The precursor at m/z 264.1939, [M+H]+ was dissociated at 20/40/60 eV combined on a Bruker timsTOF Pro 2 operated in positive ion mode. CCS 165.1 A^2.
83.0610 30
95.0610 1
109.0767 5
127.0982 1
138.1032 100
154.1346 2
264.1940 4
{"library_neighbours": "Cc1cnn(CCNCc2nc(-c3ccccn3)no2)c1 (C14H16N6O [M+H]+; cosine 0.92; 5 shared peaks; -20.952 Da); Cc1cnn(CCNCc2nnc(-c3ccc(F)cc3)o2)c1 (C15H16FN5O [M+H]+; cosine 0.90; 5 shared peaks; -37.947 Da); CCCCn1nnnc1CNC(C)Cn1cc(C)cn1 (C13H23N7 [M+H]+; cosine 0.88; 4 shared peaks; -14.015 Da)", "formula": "C12H21N7", "groups": "secondary amine; pyrazole", "smiles": "CCCCn1nnnc1CNCCn1cc(C)cn1"}
